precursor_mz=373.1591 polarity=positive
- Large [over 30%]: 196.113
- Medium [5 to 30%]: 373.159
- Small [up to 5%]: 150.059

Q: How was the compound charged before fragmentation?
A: [M+H]+
Q: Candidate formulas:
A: C19H29ClO3S (-2.1 ppm), C20H24N2O3S (+2.8 ppm), C12H28N4O5S2 (+4.6 ppm), C17H26Cl2N4O (+9.3 ppm); 93 CHNOPSFCl formulas within 10 ppm
Q: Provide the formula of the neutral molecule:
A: C20H24N2O3S
Q: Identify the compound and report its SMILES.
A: CN(C(=O)CNc1ccccc1Cc1ccccc1)C1CCS(=O)(=O)C1
Q: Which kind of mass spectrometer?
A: Bruker timsTOF Pro 2
Q: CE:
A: 20 eV
Q: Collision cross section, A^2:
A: 188.4
